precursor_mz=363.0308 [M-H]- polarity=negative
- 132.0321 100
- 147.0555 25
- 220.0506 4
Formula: C15H13ClN4O3S
2D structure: COc1ccc(-n2nnnc2S(=O)(=O)Cc2ccc(Cl)cc2)cc1
Compound: 5-[(4-chlorophenyl)methanesulfonyl]-1-(4-methoxyphenyl)-1H-1,2,3,4-tetrazole
MS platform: Bruker timsTOF Pro 2
Collision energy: stepped 20/40/60 eV
CCS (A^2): 186.0
